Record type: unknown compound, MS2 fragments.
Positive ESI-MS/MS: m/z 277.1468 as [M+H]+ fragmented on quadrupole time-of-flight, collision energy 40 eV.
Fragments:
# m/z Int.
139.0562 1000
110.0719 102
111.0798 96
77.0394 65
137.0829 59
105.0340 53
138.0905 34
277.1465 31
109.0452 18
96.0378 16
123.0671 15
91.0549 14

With [M+H]+ as the ion type, we get M = 277.1468 - 1.0073 = 276.1395.
17 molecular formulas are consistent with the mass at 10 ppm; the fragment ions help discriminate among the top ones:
C14H17FN4O +3.2 ppm, 100%
C14H20N4S -4.9 ppm, 98%
C17H16N4 +7.3 ppm, 98%
C14H17FN4O explains m/z 109.0452 as C7H6F+, a fragment for which C17H16N4 has no subformula.
The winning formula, C14H17FN4O, shows a +3.2 ppm deviation and RDBE 8.
Key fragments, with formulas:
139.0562 C8H8FO+, loss of C6H10N4
105.0340 C7H5O+, loss of C7H13FN4
Each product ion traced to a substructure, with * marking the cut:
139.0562 *Cc1ccc(OC)c(F)c1
105.0340 *c1ccc(OC)c(*)c1
Pretty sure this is COc1ccc(CN2CCn3c(C)nnc3C2)cc1F - formula checks out as C14H17FN4O.
